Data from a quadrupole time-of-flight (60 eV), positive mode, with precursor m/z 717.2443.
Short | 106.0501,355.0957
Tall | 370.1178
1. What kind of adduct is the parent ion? [2M+Na]+
2. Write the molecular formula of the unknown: C20H17N3O3
3. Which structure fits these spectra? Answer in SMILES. Cc1c(NC(=O)c2cc3ccccc3o2)c(=O)n(-c2ccccc2)n1C
